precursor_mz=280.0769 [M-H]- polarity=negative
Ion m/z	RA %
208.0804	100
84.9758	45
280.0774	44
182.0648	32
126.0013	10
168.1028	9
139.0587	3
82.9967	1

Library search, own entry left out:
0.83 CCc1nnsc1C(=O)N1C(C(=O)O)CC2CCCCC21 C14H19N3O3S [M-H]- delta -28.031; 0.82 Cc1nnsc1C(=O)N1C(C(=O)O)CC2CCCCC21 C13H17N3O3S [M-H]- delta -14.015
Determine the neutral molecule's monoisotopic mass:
281.0834
Formulas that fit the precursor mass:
C10H9F2N7O (+1.8 ppm), C12H15N3O3S (+2.7 ppm), C10H20NO4PS (-3.2 ppm), C11H17ClFNO4 (+4.1 ppm); 32 CHNOPSFCl formulas within 10 ppm
Q: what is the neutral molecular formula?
C12H15N3O3S
Determine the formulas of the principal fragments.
168.1028 C9H14NO2-
Loss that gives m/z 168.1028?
C3N2OS
Top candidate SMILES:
O=C(O)C1CC2CCCCC2N1C(=O)c1cnns1
Instrument:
Bruker timsTOF Pro 2
Collision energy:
20 eV
Collision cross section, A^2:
161.1
